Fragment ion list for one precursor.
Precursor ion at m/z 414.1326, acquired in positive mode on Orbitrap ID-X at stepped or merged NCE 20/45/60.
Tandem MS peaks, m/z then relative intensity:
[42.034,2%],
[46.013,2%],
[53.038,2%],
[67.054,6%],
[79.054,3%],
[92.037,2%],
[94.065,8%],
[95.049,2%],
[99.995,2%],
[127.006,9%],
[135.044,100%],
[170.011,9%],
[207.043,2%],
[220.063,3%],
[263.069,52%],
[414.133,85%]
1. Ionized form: [M+H]+
2. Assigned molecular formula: C20H20ClN5O3
3. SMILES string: O=C(NCc1ccc2c(c1)OCO2)C1CCCN(c2nnc3c(Cl)cccn23)C1
4. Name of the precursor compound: N-[(2H-1,3-BENZODIOXOL-5-YL)METHYL]-1-{8-CHLORO-[1,2,4]TRIAZOLO[4,3-A]PYRIDIN-3-YL}PIPERIDINE-3-CARBOXAMIDE
